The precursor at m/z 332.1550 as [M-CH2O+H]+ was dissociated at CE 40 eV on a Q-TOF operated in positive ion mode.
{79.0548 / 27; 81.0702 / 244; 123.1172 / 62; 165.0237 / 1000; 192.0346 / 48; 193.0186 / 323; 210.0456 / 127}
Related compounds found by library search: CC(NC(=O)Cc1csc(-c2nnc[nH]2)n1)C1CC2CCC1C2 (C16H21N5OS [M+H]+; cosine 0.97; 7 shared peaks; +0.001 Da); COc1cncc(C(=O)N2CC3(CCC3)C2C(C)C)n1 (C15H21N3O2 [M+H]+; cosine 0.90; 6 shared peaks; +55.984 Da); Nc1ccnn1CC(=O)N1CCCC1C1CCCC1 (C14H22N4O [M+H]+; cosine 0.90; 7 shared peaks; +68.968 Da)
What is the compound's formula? C17H23N5O2S
Main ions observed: 193.0186 C7H5N4OS+, 165.0237 C6H5N4S+, 81.0702 C6H9+
Neutral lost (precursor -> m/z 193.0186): C9H17N
Resolved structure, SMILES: CCc1ccc(C(=O)Nc2ncn(CC(=O)N3CCCCCC3)n2)s1
